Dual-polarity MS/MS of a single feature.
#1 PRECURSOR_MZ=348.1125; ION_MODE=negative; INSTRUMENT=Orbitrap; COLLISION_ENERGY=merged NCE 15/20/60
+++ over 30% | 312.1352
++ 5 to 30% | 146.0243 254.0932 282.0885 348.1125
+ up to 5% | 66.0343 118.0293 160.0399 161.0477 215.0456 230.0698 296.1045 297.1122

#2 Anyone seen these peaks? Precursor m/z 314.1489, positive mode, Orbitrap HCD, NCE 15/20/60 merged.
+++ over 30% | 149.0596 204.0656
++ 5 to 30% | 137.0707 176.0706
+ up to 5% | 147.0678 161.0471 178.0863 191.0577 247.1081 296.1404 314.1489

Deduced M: 313.1431 from 348.1125 as [M+Cl]-; 313.1416 from 314.1489 as [M+H]+.
FORMULA	C17H19N3O3
FRAGMENTS	from the [M+H]+ precursor, 204.0656 C11H10NO3+, 191.0577 C10H9NO3+, 176.0706 C10H10NO2+, 161.0471 C9H7NO2+, 137.0707 C7H9N2O+
SMILES	c1(OC)cc2cc(C(=O)NCCn3cccc3)[nH]c2cc1OC
NAME	5,6-dimethoxy-N-[2-(1H-pyrrol-1-yl)ethyl]-1H-indole-2-carboxamide
